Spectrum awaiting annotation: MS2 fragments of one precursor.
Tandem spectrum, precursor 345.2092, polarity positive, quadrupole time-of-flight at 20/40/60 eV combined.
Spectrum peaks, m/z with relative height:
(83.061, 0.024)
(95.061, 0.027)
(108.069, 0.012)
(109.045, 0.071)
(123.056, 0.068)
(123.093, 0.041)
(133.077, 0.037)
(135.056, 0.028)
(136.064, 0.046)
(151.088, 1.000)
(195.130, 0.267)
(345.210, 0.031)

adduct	[M+H]+
formula	C19H25FN4O
smiles	Cc1n[nH]c(C(C)C)c1C(=O)N1CCN(Cc2cccc(F)c2)CC1
